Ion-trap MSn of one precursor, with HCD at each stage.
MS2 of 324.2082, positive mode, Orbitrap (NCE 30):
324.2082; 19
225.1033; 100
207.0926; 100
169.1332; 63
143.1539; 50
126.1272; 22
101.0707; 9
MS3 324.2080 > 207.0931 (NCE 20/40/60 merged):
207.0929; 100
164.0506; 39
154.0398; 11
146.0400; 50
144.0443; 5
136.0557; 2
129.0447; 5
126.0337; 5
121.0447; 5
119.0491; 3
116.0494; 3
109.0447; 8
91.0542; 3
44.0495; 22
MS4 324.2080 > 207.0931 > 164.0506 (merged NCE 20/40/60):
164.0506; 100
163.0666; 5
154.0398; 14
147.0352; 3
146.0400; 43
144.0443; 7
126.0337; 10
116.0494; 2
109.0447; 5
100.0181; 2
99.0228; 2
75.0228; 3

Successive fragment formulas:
C17H27FN3O2+ -(C6H15NO)-> C11H12FN2O+ -(C2H5N)-> C9H7FNO+
Q: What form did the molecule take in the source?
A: [M+H]+
Q: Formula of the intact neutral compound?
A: C17H26FN3O2
Q: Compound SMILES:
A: CN(CCNC(=O)NCC(O)c1cccc(F)c1)C1CCCC1
